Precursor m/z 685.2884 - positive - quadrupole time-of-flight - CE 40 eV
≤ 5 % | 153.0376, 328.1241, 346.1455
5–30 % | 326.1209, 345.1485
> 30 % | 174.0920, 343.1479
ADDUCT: [2M+H]+
FORMULA: C19H22N2O2S
PRECURSOR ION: C38H45N4O4S2+
FRAGMENTS: 326.1209 C19H20NO2S+; 174.0920 C11H12NO+
GROUPS: lactam; secondary amine; benzene ring
SMILES: CS(=O)c1ccc(CNCc2cccc(N3CCCC3=O)c2)cc1
